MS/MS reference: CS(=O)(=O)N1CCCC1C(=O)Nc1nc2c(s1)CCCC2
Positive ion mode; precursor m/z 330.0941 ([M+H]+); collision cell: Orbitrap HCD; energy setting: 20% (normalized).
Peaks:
s [above 30% of base peak]: 330.0938 [C13H20N3O3S2+]. m [5-30%]: 148.0425 [C5H10NO2S+],155.0636 [C7H11N2S+]. w [below 5%]: 70.0649 [C4H8N+],252.1166 [C12H18N3OS+].
